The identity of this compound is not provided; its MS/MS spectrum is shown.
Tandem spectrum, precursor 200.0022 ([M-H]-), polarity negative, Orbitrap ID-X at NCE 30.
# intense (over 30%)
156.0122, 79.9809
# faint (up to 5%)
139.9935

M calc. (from [M-H]-): 200.0022 + 1.0073 = 201.0095 Da
5 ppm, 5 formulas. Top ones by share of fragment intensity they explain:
C10H4ClN3 +0.5 ppm, 0%
C7H7NO4S -0.5 ppm, 100%
C5H9F2NOS2 +0.6 ppm, 0%
C5HF2N5O2 -1.8 ppm, 74%
C6H5FN3O2P -4.3 ppm, 0%
m/z 79.9809: H2NO2S- (C7H7NO4S); unassigned (C5HF2N5O2).
Result: C7H7NO4S explains the most MS/MS signal at -0.5 ppm, RDBE 5.
Key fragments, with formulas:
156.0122 C6H6NO2S-, loss of carbon dioxide (CO2)
79.9809 H2NO2S-, loss of C7H4O2
Proposed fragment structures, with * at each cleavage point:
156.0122 *c1ccc(S(N)(=O)=O)cc1
79.9809 *S(N)(=O)=O
The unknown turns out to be 4-Sulfamoylbenzoic acid; its formula is C7H7NO4S and its SMILES is NS(=O)(=O)c1ccc(C(=O)O)cc1.
